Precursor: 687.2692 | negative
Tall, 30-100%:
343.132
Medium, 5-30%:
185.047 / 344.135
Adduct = [2M-H]-
Formula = C19H16N6O
Fragments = 343.132 C19H15N6O-; 185.047 C9H5N4O-
Smiles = n1nc[nH]c1-c1cccc(NC(=O)c2cccc(Cn3ccnc3)c2)c1
Instrument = Bruker timsTOF Pro 2
Collision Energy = stepped 20/40/60 eV
Ccs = 259.4
